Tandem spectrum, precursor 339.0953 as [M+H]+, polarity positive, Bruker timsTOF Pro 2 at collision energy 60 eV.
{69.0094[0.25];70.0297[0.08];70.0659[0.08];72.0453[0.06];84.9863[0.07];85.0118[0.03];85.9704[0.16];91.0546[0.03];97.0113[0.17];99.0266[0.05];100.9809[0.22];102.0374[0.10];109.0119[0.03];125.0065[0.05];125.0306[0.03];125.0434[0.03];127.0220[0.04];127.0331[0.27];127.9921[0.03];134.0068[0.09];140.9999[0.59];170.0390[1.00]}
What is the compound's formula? C14H18N4O2S2
Note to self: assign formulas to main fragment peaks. 170.0390 C6H8N3OS+; 127.0331 C5H7N2S+; 69.0094 C2HN2O+
What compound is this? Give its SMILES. CCCc1nnc(NC(=O)N2CCOC(c3ccsc3)C2)s1
